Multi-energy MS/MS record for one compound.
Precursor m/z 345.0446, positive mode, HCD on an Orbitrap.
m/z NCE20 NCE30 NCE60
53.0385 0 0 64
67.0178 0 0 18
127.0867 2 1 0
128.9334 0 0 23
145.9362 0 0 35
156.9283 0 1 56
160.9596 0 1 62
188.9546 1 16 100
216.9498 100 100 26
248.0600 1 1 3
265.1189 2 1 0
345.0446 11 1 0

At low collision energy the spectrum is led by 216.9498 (C7H6BrO3+); at high energy, 188.9546 (C6H6BrO2+) takes over.
Adduct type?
[M+H]+
Best-fit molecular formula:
C13H17BrN2O4
Write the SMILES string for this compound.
COC(=O)c1cc(Br)oc1CN1CCN(C(C)=O)CC1
